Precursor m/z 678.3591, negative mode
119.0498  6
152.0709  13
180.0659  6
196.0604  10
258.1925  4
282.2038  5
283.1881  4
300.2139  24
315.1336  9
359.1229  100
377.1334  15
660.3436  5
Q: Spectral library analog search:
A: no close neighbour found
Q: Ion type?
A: [M-H]-
Q: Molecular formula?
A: C30H49N9O9
Q: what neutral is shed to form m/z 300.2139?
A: C18H22N2O7
Q: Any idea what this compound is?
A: Thymopentin
Q: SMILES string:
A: CC(C)C(NC(=O)C(CC(=O)O)NC(=O)C(CCCCN)NC(=O)C(N)CCCN=C(N)N)C(=O)NC(Cc1ccc(O)cc1)C(=O)O
Q: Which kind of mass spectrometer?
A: Orbitrap ID-X
Q: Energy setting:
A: NCE 30
